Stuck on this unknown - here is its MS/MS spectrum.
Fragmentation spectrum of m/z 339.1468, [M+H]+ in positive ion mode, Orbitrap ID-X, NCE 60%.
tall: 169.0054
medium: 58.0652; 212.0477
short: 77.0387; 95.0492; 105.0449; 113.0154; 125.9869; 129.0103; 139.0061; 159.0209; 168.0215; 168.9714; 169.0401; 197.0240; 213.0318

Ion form [M+H]+; neutral M computed as 339.1468 - 1.0073 = 338.1395.
Of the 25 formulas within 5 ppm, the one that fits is C17H23ClN2O3 (-0.6 ppm, RDBE 7).
Candidate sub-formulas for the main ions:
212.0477 C10H11ClNO2+, loss of C7H13NO
169.0054 C8H6ClO2+, loss of C9H18N2O
168.0215 C8H7ClNO+, loss of C9H17NO2
58.0652 C3H8N+, loss of C14H16ClNO3
Record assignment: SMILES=CCN1CCC2(CC1)OCCN2C(=O)c1ccc(OC)c(Cl)c1; formula=C17H23ClN2O3
